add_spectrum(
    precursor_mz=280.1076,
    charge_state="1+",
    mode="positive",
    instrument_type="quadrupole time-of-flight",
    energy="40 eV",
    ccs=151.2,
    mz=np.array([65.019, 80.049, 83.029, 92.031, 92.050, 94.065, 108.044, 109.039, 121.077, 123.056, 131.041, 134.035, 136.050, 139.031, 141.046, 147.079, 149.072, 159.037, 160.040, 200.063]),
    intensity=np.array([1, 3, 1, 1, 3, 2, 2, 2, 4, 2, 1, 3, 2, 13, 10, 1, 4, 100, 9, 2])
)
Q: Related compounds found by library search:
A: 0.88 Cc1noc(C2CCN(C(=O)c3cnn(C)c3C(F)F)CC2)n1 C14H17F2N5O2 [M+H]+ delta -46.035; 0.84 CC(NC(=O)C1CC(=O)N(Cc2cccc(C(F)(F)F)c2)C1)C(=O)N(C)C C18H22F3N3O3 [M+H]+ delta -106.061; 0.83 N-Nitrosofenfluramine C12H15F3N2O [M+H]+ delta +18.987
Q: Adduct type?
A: [M+H]+
Q: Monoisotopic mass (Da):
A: 279.0995
Q: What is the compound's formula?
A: C11H13F4N3O
Q: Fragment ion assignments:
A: 159.037 C6H5F2N2O+; 149.072 C8H9N2O+; 141.046 C6H6FN2O+; 139.031 C6H4FN2O+
Q: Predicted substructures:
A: amide; pyrazole
Q: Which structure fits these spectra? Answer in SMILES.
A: Cn1ncc(C(=O)N(CC(F)F)C2CC2)c1C(F)F
